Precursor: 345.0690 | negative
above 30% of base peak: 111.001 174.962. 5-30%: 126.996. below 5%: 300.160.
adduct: [M-H]-
candidate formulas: C14H19ClN2O4S (+2.5 ppm), C17H15ClF4O (+4.4 ppm), C13H19F4O2PS (-4.8 ppm), C9H20Cl2N6O2S (+5.0 ppm), C13H16FN2O6P (+9.5 ppm); 118 CHNOPSFCl formulas within 10 ppm
formula: C14H19ClN2O4S
fragments: 174.962 C6H4ClO2S-; 111.001 C6H4Cl-
smiles: CC(C)=CCNC(=O)C(CO)NS(=O)(=O)c1ccc(Cl)cc1
instrument: Bruker timsTOF Pro 2
collision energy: 40 eV
ccs: 179.0
